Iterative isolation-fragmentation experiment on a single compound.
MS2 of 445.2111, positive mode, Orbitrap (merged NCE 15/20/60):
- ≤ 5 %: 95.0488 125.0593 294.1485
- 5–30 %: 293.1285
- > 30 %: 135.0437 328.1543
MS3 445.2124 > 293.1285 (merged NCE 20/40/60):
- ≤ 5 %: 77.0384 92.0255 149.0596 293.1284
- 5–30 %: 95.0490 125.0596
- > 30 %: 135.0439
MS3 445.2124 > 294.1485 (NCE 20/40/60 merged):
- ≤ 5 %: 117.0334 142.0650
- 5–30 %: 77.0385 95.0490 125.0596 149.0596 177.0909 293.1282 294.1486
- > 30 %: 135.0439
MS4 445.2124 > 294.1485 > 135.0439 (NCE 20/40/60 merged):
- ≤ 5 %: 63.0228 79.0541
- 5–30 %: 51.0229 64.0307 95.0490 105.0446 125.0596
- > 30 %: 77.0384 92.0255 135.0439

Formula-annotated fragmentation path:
C27H29N2O4+ -(C9H12O2)-> C18H17N2O2+
C27H29N2O4+ -(C8H9NO2)-> C19H20NO2+ -(C11H13N)-> C8H7O2+
Adduct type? [M+H]+
Formula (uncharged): C27H28N2O4
In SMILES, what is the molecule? C(CNC(=O)c1ccc(OC)cc1)(c1ccc(OCC)c(OC)c1)c1c[nH]c2ccccc12
